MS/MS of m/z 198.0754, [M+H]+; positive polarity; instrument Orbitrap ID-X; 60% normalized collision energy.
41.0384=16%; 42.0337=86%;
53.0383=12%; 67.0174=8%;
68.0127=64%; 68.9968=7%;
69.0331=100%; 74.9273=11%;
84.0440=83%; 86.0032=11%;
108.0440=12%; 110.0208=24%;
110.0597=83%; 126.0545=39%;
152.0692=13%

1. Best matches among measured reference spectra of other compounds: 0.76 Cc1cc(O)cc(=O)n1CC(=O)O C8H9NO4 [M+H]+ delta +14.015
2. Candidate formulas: C7H13F2NOS (-2.4 ppm), C10H12FNS (+3.4 ppm), C9H11NO4 (-3.5 ppm)
3. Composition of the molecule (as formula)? C9H11NO4
4. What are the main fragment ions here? 126.0545 C6H8NO2+; 110.0597 C6H8NO+; 84.0440 C4H6NO+
5. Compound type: Carboxylic acids and derivatives
6. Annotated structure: c1c(O)cc(=O)n(C(C)C(=O)O)c1C
